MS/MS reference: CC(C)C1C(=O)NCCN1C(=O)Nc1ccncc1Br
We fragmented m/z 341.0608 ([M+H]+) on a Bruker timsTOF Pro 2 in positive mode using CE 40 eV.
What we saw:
Major (> 30 %):
198.9503 [C6H4BrN2O+]
Moderate (5–30 %):
87.0558 [C3H7N2O+] / 98.0965 [C6H12N+] / 115.1232 [C6H15N2+] / 141.1027 [C7H13N2O+] / 172.9714 [C5H6BrN2+] / 173.9555
